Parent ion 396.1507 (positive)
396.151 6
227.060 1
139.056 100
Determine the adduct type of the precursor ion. [M+H]+
Exact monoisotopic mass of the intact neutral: 395.1427
Formula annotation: C17H22FN5O3S
What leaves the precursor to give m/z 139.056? C9H15N5O2S
Structural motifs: amide; methoxy; thioether; benzene ring; aryl fluoride
Annotation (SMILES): COc1ccc(CN(C)C(=O)CSc2nnnn2CC2CCCO2)cc1F
MS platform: Bruker timsTOF Pro 2
Energy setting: 20 eV
Collision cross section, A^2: 187.4
